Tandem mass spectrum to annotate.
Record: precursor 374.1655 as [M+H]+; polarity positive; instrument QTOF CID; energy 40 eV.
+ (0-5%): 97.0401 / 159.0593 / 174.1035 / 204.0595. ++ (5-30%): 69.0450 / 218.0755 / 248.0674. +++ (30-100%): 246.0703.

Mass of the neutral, [M+H]+ basis: 374.1655 - 1.0073 = 373.1582 Da
Of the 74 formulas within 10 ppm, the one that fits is C18H23N5O2S (+2.6 ppm, RDBE 10).
Fragment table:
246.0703 C12H12N3OS+, loss of C6H12N2O
218.0755 C11H12N3S+, loss of C7H12N2O2
69.0450 C3H5N2+, loss of C15H19N3O2S
We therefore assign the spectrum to CC(=O)N1CCN(C(=O)CSc2nnc(C)n2-c2ccccc2C)CC1, a compound of formula C18H23N5O2S.
